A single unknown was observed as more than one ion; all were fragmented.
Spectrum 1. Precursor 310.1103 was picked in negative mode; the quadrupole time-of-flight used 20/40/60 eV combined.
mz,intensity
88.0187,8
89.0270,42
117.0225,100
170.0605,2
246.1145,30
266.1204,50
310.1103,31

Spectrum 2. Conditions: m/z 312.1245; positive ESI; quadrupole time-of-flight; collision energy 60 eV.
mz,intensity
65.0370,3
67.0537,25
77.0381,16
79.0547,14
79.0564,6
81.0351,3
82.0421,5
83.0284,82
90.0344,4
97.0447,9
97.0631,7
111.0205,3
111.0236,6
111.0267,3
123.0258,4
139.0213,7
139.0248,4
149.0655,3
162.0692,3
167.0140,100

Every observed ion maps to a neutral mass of 311.1176 from 310.1103 as [M-H]-, 311.1172 from 312.1245 as [M+H]+.
Question: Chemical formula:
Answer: C15H18FNO5
Question: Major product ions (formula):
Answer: from the [M-H]- precursor, 266.1204 C14H17FNO3-, 117.0225 C7H3NO-, 89.0270 C6H3N-, 88.0187 C6H2N-
Question: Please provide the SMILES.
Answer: C(=O)(NC1(COC)CCOCC1)c1ccc(C(=O)O)cc1F
Question: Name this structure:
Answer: 3-fluoro-4-{[4-(methoxymethyl)oxan-4-yl]carbamoyl}benzoic acid
